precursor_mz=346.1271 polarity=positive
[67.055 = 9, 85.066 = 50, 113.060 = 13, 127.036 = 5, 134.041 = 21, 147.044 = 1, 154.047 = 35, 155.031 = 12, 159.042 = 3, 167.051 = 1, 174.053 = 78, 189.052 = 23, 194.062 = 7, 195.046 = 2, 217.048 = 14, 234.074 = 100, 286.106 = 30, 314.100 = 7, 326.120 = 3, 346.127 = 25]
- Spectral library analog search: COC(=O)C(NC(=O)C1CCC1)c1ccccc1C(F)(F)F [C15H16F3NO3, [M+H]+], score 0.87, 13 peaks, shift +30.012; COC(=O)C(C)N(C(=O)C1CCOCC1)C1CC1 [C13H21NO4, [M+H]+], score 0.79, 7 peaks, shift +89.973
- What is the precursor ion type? [M+H]+
- What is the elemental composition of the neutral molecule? C16H18F3NO4
- Fragmentation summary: 286.106 C16H16NO4+, 234.074 C10H11F3NO2+, 217.048 C10H8F3O2+, 189.052 C9H8F3O+, 174.053 C8H7F3N+, 154.047 C8H6F2N+, 113.060 C6H9O2+, 85.066 C5H9O+
- Give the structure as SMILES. c1(C(F)(F)F)ccccc1C(NC(=O)C1CCOCC1)C(=O)OC
- Which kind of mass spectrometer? Bruker timsTOF Pro 2
- Collision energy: 20/40/60 eV combined
- Collision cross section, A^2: 172.3
